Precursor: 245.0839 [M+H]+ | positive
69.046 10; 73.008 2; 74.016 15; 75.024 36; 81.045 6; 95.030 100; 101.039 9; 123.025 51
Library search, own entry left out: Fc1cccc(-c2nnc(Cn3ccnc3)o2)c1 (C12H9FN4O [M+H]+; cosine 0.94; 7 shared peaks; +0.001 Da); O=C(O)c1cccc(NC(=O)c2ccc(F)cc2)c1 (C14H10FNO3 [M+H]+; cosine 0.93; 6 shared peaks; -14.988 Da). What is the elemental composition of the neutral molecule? C12H9FN4O. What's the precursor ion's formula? C12H10FN4O+. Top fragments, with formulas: 95.030 C6H4F+, 69.046 C3H5N2+. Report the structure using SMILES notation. Fc1ccccc1-c1nnc(Cn2ccnc2)o1. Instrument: Bruker timsTOF Pro 2. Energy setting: 60 eV. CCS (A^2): 158.7.
